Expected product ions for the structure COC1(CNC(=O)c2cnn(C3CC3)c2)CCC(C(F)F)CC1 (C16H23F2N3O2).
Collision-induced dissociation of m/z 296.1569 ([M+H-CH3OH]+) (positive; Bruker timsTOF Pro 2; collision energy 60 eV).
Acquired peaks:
large: 77.0386 79.0541 95.0242 97.0452 105.0702 135.0554
medium: 81.0444 83.0291 85.0445 99.0602 103.0543 109.0450 123.0605 125.0762
small: 80.0493 103.0344
Ion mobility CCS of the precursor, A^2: 171.7
